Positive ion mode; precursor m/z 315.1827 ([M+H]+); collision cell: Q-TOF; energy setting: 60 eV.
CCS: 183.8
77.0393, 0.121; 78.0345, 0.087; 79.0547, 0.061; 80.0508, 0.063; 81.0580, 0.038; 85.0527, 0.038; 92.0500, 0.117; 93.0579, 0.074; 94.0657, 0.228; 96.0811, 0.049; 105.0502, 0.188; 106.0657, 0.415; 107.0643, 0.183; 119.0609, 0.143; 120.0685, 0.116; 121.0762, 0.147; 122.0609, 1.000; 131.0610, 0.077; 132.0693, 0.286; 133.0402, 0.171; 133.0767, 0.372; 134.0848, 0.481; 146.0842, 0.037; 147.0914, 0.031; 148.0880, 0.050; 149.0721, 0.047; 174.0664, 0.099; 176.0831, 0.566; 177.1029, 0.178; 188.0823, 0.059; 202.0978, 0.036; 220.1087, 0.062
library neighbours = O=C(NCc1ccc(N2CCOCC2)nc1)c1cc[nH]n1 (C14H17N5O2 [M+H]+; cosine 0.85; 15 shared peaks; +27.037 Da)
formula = C17H22N4O2
smiles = Cc1ccc(C(=O)NCc2ccc(N3CCOCC3)nc2)n1C
